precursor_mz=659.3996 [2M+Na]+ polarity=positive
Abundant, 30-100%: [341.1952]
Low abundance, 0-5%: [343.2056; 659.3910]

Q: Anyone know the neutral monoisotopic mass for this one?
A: 318.2056
Q: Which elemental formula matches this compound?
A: C17H26N4O2
Q: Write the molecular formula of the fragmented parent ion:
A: C34H52N8NaO4+
Q: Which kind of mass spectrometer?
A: Bruker timsTOF Pro 2
Q: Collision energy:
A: 20 eV
Q: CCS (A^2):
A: 261.1
